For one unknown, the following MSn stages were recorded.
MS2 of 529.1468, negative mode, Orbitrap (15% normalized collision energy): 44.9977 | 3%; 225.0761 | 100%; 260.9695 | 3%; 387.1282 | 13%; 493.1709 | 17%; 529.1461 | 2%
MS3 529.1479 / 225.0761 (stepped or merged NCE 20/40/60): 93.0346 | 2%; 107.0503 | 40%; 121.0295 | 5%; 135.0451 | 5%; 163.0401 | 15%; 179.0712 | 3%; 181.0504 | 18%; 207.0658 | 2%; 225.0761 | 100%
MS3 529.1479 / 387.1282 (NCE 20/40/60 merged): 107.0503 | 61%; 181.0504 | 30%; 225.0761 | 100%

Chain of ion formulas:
C24H30ClO11-, minus C13H17ClO6 gives C11H13O5-
C24H30ClO11-, minus C7H7ClO gives C17H23O10-
Adduct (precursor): [M+Cl]-. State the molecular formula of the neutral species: C24H30O11. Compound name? challenge-204. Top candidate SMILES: C1(O)C(Oc2ccc(COC(=O)C(O)(Cc3ccc(O)cc3)C(C)O)cc2)OC(CO)C(O)C1O.
